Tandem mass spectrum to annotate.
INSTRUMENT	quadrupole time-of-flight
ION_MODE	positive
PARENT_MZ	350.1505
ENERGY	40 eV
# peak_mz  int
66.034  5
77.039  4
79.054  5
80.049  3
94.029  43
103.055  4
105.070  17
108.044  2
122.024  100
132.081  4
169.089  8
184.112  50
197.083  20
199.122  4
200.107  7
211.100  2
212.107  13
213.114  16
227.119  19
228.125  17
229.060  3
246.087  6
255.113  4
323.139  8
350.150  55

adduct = [M+H]+
formula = C20H19N3O3
smiles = Cc1cccc(Oc2cc(CNC(=O)c3cc[nH]c(=O)c3)ccn2)c1C
